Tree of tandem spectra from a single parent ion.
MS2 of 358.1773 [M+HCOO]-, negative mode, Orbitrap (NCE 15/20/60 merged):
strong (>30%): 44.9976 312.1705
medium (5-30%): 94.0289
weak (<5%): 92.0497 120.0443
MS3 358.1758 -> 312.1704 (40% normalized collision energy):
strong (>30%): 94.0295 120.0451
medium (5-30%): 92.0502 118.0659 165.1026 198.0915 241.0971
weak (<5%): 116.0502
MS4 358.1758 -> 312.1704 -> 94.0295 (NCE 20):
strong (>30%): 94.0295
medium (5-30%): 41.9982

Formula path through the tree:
C19H24N3O4- -(CH2O2)-> C18H22N3O2- -(C13H18N2O)-> C5H4NO-
1. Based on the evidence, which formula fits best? C18H23N3O2
2. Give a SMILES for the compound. Cc1cccc(CNC(=O)c2ccc(=O)n(CCN(C)C)c2)c1
3. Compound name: 1-[2-(DIMETHYLAMINO)ETHYL]-N-[(3-METHYLPHENYL)METHYL]-6-OXO-1,6-DIHYDROPYRIDINE-3-CARBOXAMIDE
